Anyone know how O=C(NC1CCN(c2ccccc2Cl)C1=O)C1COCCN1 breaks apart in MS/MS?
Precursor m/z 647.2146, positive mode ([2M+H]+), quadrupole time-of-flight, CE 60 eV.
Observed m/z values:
+++ (over 30%): 211.064 [C10H12ClN2O+], 140.027 [C7H7ClN+], 86.060 [C4H8NO+].
Ion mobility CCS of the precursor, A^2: 235.6
